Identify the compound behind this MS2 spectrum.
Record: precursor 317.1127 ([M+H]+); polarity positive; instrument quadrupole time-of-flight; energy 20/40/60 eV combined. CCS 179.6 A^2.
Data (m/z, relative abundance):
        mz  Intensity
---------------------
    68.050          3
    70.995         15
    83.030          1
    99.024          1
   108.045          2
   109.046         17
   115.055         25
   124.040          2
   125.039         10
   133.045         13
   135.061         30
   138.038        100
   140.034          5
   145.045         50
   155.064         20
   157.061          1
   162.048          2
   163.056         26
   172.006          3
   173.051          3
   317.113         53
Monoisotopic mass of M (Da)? 316.1046
Characteristic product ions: 109.046 = fluorobenzyl
Q: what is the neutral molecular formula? C17H17FN2OS
DBE: 10
Tentative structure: c1(C2CC2)nc(CNC(=O)C2CC2c2cccc(F)c2)cs1
